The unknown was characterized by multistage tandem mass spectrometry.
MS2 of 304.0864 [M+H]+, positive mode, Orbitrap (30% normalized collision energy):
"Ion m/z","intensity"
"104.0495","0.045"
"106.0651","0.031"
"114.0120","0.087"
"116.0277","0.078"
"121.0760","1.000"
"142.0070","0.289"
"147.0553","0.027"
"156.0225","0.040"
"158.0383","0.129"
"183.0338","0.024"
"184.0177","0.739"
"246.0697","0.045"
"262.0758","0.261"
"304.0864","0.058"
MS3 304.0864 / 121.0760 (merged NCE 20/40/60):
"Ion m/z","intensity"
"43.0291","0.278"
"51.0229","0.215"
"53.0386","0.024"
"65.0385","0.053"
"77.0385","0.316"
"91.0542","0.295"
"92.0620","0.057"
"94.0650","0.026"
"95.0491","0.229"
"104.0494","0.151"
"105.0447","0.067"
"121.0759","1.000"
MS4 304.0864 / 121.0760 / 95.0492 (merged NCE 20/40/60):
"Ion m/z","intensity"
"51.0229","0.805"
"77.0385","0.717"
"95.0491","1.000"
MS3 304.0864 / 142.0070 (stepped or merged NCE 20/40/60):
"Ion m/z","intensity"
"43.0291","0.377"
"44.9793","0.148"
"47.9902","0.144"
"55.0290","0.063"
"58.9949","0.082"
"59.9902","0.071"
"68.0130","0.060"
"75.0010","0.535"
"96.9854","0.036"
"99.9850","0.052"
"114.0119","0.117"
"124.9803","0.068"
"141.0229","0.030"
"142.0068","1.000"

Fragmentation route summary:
C13H14N5O2S+, minus C6H5N3O2S gives C7H9N2+
C13H14N5O2S+, minus C9H10N2O gives C4H4N3OS+
Anyone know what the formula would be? C13H13N5O2S
What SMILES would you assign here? CC(=O)Nc1nnc(CC(=O)NN=Cc2ccccc2)s1
